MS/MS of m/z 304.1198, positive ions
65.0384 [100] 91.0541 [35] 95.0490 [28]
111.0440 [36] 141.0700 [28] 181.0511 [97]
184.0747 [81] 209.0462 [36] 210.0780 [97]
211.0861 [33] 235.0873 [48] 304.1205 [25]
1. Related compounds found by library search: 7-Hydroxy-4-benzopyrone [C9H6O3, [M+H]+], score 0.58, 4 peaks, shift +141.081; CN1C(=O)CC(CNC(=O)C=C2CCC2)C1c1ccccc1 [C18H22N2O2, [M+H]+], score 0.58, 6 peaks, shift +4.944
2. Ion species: [M+H]+
3. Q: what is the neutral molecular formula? C17H13N5O
4. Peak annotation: 210.0780 C11H8N5+; 181.0511 C10H5N4+; 65.0384 C5H5+
5. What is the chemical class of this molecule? Diphenylethers
6. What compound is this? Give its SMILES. Nc1ncnc2n[nH]c(-c3ccc(Oc4ccccc4)cc3)c12
7. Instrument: Orbitrap ID-X
8. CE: NCE 60
